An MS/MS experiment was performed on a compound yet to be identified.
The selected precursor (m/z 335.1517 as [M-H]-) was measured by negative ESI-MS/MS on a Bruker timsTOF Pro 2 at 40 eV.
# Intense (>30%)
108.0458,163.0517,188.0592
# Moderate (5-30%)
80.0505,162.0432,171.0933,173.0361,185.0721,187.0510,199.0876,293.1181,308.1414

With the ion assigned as [M-H]-, the free molecule has mass 335.1517 + 1.0073 = 336.1590.
The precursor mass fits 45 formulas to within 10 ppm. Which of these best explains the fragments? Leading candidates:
C19H20N4O2 +1.0 ppm, 100%
C16H21FN4O3 -2.4 ppm, 100%
C14H21ClN8 +3.6 ppm, 100%
C17H25N2O3P -3.9 ppm, 100%
C18H25ClN2O2 -4.4 ppm, 100%
Tie-break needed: C19H20N4O2 = C14H21ClN8 on fragment coverage. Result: C19H20N4O2 (+1.0 ppm, RDBE 12).
Peak-by-peak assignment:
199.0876 C12H11N2O-, loss of C7H8N2O
171.0933 C11H11N2-, loss of C8H8N2O2
108.0458 C6H6NO-, loss of C13H13N3O
80.0505 C5H6N-, loss of C14H13N3O2
Product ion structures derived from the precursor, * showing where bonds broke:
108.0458 *c1cc(C)nc(O)c1
Everything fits N-[1-(2,5-dimethylphenyl)-5-methyl-1H-pyrazol-4-yl]-2-hydroxy-6-methylpyridine-4-carboxamide, C19H20N4O2, SMILES Cc1ccc(C)c(-n2ncc(NC(=O)c3cc(C)nc(O)c3)c2C)c1.
